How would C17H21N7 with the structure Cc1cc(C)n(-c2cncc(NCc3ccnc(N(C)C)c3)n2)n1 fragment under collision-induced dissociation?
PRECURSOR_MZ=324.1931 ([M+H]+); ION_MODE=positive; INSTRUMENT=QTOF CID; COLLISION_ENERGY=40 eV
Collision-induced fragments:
79.054:6 80.050:5 92.050:5 93.058:4 94.066:14 106.066:35 120.069:30 123.092:5 135.092:40 136.100:100 202.111:5 324.193:12
CCS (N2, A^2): 177.1
